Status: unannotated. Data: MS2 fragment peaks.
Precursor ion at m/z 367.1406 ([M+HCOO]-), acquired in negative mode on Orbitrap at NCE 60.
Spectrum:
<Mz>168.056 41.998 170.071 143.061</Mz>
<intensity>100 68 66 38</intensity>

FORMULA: C18H18N4O2
GROUPS: amide, pyridine, furan, imidazole
SMILES: [nH]1cnc2c1CCN(C(=O)c1cc(C)c(C)o1)C2c1cccnc1
